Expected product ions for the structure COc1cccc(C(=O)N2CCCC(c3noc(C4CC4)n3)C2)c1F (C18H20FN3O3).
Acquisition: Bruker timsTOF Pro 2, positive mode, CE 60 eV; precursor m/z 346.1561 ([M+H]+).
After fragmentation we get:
mass|int|assignment
74.0156|47|
75.0235|109|
77.0391|501|C6H5+
81.0141|31|C5H2F+
82.0219|49|C5H3F+
92.0264|23|
95.0295|760|C6H4F+
97.0453|132|C6H6F+
110.0166|709|
123.0348|38|
125.0400|662|C7H6FO+
153.0350|1000|C8H6FO2+
